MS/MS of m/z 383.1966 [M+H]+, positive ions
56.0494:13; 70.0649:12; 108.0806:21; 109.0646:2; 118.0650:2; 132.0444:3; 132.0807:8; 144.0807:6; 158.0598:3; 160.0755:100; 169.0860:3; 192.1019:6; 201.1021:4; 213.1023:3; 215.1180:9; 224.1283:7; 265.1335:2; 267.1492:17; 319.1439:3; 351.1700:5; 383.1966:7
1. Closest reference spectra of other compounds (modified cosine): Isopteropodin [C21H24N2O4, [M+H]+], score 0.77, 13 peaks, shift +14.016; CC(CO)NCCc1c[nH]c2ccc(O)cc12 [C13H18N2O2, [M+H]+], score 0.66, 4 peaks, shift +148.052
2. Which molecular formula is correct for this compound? C22H26N2O4
3. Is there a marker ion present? 70.0649 = pyrrolinium (proline/pyrrolidine immonium)
4. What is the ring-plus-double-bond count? 11
5. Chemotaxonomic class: Organoheterocyclic compounds > Indolizidines
6. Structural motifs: ester; lactam; methoxy; tertiary amine; benzene ring; piperidine; pyrrolidine
7. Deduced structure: C=CC1CN2CCC3(C(=O)Nc4ccccc43)C2CC1C(=COC)C(=O)OC
8. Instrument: Orbitrap ID-X
9. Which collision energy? NCE 45
